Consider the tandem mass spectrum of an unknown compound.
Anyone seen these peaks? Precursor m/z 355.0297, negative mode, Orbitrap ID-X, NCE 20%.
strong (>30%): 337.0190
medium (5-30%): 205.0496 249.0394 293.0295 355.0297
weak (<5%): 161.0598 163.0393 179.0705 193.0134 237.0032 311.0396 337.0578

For [M-H]- the neutral molecule weighs 355.0297 + 1.0073 = 356.0370.
The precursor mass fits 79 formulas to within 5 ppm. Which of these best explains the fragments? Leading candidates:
C10H10FN8O2PS +0.2 ppm, 95%
C14H11F2N2O5P -1.1 ppm, 98%
C8H19ClFN2O6PS -1.2 ppm, 99%
C9H17N4O5PS2 -2.3 ppm, 99%
C14H12O11 -2.8 ppm, 99%
Tied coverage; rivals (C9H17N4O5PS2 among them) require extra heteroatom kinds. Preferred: C14H12O11, -2.8 ppm, RDBE 9.
Explained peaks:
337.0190 C14H9O10-, loss of water (H2O)
293.0295 C13H9O8-, loss of CH2O3
249.0394 C12H9O6-, loss of C2H2O5
193.0134 C9H5O5-, loss of C5H6O6
Proposed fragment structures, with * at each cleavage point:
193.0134 *C1OC(=O)c2cc(O)c(O)c(O)c2C1*
On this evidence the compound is (2R)-2-[(3S)-3-carboxy-5,6,7-trihydroxy-1-oxo-3,4-dihydro-1H-2-benzopyran-4-yl]butanedioic acid (C14H12O11), SMILES O=C(O)CC(C(=O)O)C1c2c(cc(O)c(O)c2O)C(=O)OC1C(=O)O.
Any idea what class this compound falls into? Benzene and substituted derivatives
